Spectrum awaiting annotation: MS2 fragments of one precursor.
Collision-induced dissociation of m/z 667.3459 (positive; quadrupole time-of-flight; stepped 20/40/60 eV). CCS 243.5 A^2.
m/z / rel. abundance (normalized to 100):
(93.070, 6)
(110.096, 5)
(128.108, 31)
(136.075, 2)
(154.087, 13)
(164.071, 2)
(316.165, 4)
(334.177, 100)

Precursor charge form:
[2M+H]+
Fragment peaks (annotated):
334.177 C17H24N3O4+, 154.087 C8H12NO2+, 128.108 C7H14NO+, 110.096 C7H12N+, 93.070 C7H9+
Fragment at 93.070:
C7H9+
Which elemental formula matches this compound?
C17H23N3O4
Tentative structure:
NC(=O)COc1cccc(CNC(=O)N2C3CCC2CC(O)C3)c1
